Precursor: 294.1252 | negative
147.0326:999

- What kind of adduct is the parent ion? [M-H]-
- Mass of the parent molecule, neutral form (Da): 295.1321
- Candidate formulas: C8H19FN7O2P (+1.0 ppm), C17H17N3O2 (+1.4 ppm), C12H17F4N3O (+5.8 ppm), C15H16F3N3 (+9.6 ppm); 23 CHNOPSFCl formulas within 10 ppm
- Chemical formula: C17H17N3O2
- Assign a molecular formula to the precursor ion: C17H16N3O2-
- Write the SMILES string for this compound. Oc1ccc2nc(CN3CCC(c4cccnc4)C3)oc2c1
- MS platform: Bruker timsTOF Pro 2
- Which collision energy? 40 eV
- Collision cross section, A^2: 175.4
